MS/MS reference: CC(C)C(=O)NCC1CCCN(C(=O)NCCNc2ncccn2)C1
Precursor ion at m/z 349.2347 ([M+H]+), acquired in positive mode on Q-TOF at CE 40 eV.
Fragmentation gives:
165.0778 100 C7H9N4O+
185.1656 68 C10H21N2O+
122.0721 66 C6H8N3+
141.1032 21 C7H13N2O+
98.0975 20 C6H12N+
115.1239 11 C6H15N2+
254.1868 6 C13H24N3O2+
96.0820 5 C6H10N+
84.0819 4 C5H10N+
167.1550 3 C10H19N2+
95.0616 3 C5H7N2+
167.1187 3 C9H15N2O+
CCS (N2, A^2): 181.6
